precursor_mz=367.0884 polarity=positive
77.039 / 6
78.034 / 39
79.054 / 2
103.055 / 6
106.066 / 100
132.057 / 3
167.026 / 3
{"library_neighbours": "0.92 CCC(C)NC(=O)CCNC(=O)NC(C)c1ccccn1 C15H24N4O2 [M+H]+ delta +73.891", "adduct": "[M+H]+", "formula": "C17H19ClN2O3S", "smiles": "CC1Cc2cc(S(=O)(=O)N(C)C(C)c3ccccn3)cc(Cl)c2O1", "name": "7-chloro-N,2-dimethyl-N-[1-(pyridin-2-yl)ethyl]-2,3-dihydro-1-benzofuran-5-sulfonamide", "instrument": "Bruker timsTOF Pro 2", "collision_energy": "60 eV", "ccs": "186.3"}
